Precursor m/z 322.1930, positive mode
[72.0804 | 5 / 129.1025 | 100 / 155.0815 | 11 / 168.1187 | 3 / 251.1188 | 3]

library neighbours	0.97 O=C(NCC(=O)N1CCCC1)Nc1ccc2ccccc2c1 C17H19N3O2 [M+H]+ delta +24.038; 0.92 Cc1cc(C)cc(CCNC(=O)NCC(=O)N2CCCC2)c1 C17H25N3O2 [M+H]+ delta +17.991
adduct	[M+H]+
candidate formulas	C19H28ClNO (-0.7 ppm), C17H24FN3O2 (+1.5 ppm), C16H29ClFNO2 (-4.2 ppm), C12H24F5N3O (+5.5 ppm); 17 CHNOPSFCl formulas within 10 ppm
formula	C17H24FN3O2
precursor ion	C17H25FN3O2+
neutral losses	C4H9N (pyrrolidine) to 251.1188
smiles	CC(C)(CNC(=O)NCC(=O)N1CCCC1)c1cccc(F)c1
instrument	Bruker timsTOF Pro 2
collision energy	20 eV
ccs	173.5
